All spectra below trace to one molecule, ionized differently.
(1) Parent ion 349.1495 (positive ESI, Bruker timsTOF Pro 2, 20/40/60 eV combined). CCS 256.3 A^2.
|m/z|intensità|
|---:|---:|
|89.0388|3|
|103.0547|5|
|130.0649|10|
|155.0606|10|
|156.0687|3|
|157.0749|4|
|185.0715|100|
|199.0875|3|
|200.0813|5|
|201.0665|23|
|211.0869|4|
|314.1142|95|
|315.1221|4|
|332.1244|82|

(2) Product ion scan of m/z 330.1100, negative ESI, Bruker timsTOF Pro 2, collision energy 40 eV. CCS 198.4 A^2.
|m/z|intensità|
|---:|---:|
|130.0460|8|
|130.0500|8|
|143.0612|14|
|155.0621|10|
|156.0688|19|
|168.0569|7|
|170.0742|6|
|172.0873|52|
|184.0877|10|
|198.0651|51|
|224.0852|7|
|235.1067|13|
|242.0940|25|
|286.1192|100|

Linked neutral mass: 331.1157 from 349.1495 as [M+NH4]+; 331.1173 from 330.1100 as [M-H]-
- Identify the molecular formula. C16H17N3O5
- Major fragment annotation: from the [M-H]- precursor, 286.1192 C15H16N3O3-, 242.0940 C13H12N3O2-, 198.0651 C11H8N3O-, 172.0873 C10H10N3-, 143.0612 C9H7N2-
- In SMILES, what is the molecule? O=C(O)c1ccn(-c2cccc(CNC(=O)C3COCCO3)c2)n1
